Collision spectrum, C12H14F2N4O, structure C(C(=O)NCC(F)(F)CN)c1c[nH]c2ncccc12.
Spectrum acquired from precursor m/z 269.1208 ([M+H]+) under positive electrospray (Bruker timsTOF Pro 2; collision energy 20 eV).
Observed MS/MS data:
x <- c(111.0734, 131.0608, 159.0559, 252.0955, 269.1218)
rel_int <- c(9, 100, 43, 14, 91)
ann <- c("C3H9F2N2+", "C8H7N2+", "C9H7N2O+", "C12H12F2N3O+", "C12H15F2N4O+")
Ion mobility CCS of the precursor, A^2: 164.6
